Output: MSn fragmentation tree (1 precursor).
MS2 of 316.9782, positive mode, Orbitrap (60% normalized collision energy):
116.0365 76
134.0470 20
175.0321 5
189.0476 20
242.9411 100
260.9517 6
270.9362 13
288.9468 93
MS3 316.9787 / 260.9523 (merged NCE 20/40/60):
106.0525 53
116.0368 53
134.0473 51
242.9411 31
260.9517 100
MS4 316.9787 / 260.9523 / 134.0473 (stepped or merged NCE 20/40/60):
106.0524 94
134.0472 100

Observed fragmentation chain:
C10H10IN2O2+, minus C3H4O gives C7H6IN2O+, minus I gives C7H6N2O+
{"adduct": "[M+H]+", "formula": "C10H9IN2O2", "smiles": "CCOC(=O)c1cccn2c(I)cnc12"}
